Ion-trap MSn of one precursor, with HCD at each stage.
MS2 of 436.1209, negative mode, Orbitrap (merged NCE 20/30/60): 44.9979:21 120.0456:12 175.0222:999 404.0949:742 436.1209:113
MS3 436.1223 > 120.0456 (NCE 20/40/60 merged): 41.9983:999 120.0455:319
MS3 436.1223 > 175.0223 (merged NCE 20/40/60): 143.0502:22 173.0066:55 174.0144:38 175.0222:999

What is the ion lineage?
C24H22NO5S- -(C14H15NO4)-> C10H7OS-
{"adduct": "[M-H]-", "formula": "C24H23NO5S", "name": "Aleglitazar", "smiles": "c1cc(CC(OC)C(=O)O)c2sccc2c1OCCc1nc(-c2ccccc2)oc1C"}
